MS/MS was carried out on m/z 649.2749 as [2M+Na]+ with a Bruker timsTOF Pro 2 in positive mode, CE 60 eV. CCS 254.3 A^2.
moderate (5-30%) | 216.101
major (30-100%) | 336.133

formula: C17H19N3O3
smiles: O(c1ccc(C#N)cn1)C1CCN(C(=O)C2CC3CCC2O3)C1
name: rac-6-({1-[(1R,2S,4S)-7-oxabicyclo[2.2.1]heptane-2-carbonyl]pyrrolidin-3-yl}oxy)pyridine-3-carbonitrile
